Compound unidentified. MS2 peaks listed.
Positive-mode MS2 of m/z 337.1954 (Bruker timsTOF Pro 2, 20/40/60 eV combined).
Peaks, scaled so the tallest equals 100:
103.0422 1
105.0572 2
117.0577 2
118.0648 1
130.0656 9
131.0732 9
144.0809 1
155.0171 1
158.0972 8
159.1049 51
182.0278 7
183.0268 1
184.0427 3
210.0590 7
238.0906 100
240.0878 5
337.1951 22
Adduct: [M+H]+
Fragments: 238.0906 C12H16NO2S+; 210.0590 C10H12NO2S+; 184.0427 C8H10NO2S+; 182.0278 C8H8NO2S+; 159.1049 C11H13N+; 158.0972 C11H12N+; 131.0732 C9H9N+; 130.0656 C9H8N+
Formula: C18H28N2O2S
Rdbe: 6
Groups: sulfone; tertiary amine; aniline nitrogen; benzene ring; piperidine
Smiles: C1CCCCCN1C1CCCN(c2ccc(S(C)(=O)=O)cc2)C1
Name: 1-[1-(4-methanesulfonylphenyl)piperidin-3-yl]azepane
